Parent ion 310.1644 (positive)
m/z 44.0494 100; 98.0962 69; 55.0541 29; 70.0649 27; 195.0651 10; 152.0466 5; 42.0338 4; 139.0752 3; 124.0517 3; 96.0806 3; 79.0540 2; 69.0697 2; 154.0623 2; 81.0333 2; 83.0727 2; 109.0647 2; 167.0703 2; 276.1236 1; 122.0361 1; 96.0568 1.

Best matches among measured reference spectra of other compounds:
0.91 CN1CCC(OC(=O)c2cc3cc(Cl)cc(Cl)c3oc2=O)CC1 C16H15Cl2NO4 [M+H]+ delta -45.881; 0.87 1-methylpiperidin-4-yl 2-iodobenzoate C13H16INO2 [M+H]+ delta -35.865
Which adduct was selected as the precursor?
[M+H]+
Formulas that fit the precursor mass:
C11H24ClN5O3 (+1.2 ppm), C16H23NO5 (-1.6 ppm), C10H24N5O4P (+1.7 ppm), C12H19F4N5 (-1.7 ppm), C17H24FNOS (+2.8 ppm); 9 CHNOPSFCl formulas within 5 ppm
What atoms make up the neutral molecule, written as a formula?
C16H23NO5
Assign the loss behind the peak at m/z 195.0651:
C6H13NO
Best-matching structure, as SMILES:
COc1cc(C(=O)OC2CCN(C)CC2)cc(OC)c1OC
MS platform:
Orbitrap ID-X
Which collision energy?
NCE 60
